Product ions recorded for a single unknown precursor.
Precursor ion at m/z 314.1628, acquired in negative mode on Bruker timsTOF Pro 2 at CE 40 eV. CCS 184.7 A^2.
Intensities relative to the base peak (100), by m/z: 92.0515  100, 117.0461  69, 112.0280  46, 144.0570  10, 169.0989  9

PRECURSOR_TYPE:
[M-H]-
Proposed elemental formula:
C16H21N5O2
Candidate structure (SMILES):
CNC(=O)C(CC(C)C)NC(=O)c1cnn(-c2ccccc2)n1
What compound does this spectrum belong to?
N,4-dimethyl-2-[(2-phenyl-2H-1,2,3-triazol-4-yl)formamido]pentanamide
